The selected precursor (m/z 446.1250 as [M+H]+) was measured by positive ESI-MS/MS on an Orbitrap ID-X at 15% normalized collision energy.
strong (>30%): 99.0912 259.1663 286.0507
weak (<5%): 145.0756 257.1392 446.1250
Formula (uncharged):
C20H21Cl2N7O
Identify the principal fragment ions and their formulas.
286.0507 C12H14Cl2N3O+; 259.1663 C13H19N6+; 99.0912 C5H11N2+
What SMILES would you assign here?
Cc1ccc(-n2nnnc2CN2CCN(C(=O)Nc3ccc(Cl)c(Cl)c3)CC2)cc1
